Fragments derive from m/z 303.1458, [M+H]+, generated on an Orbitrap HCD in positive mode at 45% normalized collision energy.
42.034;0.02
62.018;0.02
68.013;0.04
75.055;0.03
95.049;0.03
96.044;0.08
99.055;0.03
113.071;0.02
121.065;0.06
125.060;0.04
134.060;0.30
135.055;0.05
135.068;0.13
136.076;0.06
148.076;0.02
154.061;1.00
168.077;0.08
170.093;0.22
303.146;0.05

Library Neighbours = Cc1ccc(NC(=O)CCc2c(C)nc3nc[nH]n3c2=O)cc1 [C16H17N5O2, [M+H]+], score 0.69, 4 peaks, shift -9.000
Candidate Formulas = C14H26Cl2F2 (+1.9 ppm), C15H18N4O3 (+2.1 ppm), C13H20F2N4S (+2.8 ppm); 16 CHNOPSFCl formulas within 5 ppm
Formula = C15H18N4O3
Fragments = 170.093 C7H12N3O2+, 168.077 C7H10N3O2+, 154.061 C6H8N3O2+, 136.076 C8H10NO+, 135.068 C8H9NO+, 134.060 C8H8NO+, 99.055 C4H7N2O+
Smiles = CCN(N=Cc1ccc(OC)cc1)c1cc(=O)n(C)c(=O)[nH]1
Name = 4-methoxybenzaldehyde ethyl(1-methyl-2,6-dioxo-1,2,3,6-tetrahydropyrimidin-4-yl)hydrazone
